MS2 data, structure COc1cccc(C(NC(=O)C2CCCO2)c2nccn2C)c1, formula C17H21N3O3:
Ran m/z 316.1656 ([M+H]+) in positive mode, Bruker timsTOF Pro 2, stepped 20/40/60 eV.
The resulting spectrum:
Low (<5%): 185.071
Mid (5-30%): 157.077, 158.084, 316.166, 141.022
High (>30%): 201.103, 186.080
Collision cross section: 174.4
